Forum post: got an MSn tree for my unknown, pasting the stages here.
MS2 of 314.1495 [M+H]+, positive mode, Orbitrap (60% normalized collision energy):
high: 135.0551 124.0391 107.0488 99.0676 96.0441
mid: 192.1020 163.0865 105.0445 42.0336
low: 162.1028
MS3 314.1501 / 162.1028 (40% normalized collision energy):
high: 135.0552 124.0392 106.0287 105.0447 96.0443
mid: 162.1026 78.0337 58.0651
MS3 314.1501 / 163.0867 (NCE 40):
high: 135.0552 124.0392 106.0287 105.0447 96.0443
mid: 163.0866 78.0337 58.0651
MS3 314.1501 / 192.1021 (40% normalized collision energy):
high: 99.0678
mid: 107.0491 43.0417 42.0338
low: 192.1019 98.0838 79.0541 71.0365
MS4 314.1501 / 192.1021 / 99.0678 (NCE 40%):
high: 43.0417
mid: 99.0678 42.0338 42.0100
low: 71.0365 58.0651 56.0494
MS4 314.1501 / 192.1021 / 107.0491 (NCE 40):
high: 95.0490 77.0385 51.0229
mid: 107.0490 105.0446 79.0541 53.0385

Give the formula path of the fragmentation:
C17H20N3O3+, minus C8H8O3 gives C9H12N3+
C17H20N3O3+, minus C8H9NO2 gives C9H11N2O+
C17H20N3O3+, minus C6H6N2O gives C11H14NO2+, minus C6H5O gives C5H9NO+
C17H20N3O3+, minus C6H6N2O gives C11H14NO2+, minus C4H7NO gives C7H7O+
FORMULA: C17H19N3O3
SMILES: O=C(COc1ccccc1)NCCCNC(=O)c1ccccn1
